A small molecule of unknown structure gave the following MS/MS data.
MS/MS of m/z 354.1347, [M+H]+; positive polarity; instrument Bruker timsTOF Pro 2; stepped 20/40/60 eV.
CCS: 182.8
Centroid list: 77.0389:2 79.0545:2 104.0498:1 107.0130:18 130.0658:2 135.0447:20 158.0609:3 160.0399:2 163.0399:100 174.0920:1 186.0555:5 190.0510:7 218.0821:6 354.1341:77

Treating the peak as [M+H]+ leaves a neutral of 354.1347 - 1.0073 = 353.1274 Da.
Candidates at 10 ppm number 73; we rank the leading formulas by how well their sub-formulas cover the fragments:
C17H20FNO6 -0.1 ppm, 100%
C13H19N7O3S +1.2 ppm, 100%
C20H19NO5 +3.1 ppm, 100%
Coverage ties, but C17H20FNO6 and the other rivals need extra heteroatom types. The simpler C20H19NO5 is right (+3.1 ppm; RDBE 12).
Proposed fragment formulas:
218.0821 C12H12NO3+, loss of C8H8O2
190.0510 C10H8NO3+, loss of C10H12O2
186.0555 C11H8NO2+, loss of C9H12O3
163.0399 C9H7O3+, loss of C11H13NO2
135.0447 C8H7O2+, loss of C12H13NO3
107.0130 C6H3O2+, loss of C14H17NO3
Putative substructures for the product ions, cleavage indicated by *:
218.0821 *C(=O)N1CCCc2c(C(=O)OC)cccc21
190.0510 *CN(*)C(=O)c1ccc2c(c1)OCCO2
186.0555 *C(=O)c1cccc2c1CCCN2C(*)=O
163.0399 *C(=O)c1ccc2c(c1)OCCO2
Everything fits c1cc2c(cc1C(=O)N1CCCc3c(C(=O)OC)cccc31)OCCO2, a C20H19NO5 molecule.
Alternative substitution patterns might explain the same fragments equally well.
